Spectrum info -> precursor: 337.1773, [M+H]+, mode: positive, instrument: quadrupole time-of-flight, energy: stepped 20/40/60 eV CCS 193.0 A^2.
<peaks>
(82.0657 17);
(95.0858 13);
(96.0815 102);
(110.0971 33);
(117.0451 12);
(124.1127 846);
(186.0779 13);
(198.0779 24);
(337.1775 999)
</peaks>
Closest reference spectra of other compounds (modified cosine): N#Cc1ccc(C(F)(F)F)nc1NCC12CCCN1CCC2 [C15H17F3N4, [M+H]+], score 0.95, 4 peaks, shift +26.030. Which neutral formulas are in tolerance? C18H20N6O (+0.5 ppm), C14H25F5O3 (-7.0 ppm), C14H26ClFN4O2 (-8.4 ppm); 41 CHNOPSFCl formulas within 10 ppm. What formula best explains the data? C18H20N6O. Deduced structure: c1cnn(-c2ccc(-c3noc(C45CCCN(CCC4)C5)n3)cn2)c1.
